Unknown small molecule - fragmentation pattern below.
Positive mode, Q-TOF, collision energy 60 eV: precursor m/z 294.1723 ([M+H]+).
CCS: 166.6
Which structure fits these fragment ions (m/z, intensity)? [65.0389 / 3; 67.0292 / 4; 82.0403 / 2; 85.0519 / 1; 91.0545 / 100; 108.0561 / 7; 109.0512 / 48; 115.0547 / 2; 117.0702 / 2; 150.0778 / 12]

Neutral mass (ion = [M+H]+): 294.1723 - 1.0073 = 293.1650 Da.
15 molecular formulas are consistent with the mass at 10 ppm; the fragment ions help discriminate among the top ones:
C14H20FN5O -0.6 ppm, 100%
C17H19N5 +3.3 ppm, 100%
C14H23N5S -8.2 ppm, 100%
Tied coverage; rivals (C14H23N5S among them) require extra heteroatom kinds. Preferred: C17H19N5, +3.3 ppm, RDBE 11.
Proposed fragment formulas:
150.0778 C6H8N5+, loss of C11H12
91.0545 C7H7+, loss of C10H13N5; benzyl/tropylium
Give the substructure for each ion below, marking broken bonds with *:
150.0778 *Nc1cc(C)nc2ncnn12
91.0545 *C(*)c1ccccc1
Solution: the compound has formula C17H19N5 and SMILES Cc1cc(NC2CCCC2c2ccccc2)n2ncnc2n1.
